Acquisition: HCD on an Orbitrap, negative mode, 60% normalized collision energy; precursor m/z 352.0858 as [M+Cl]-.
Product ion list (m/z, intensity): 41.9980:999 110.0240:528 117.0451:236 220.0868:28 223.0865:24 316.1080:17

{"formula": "C19H15N3O2", "smiles": "O=C(NC(c1ccccc1)c1nc2ccccc2[nH]1)c1ccco1"}
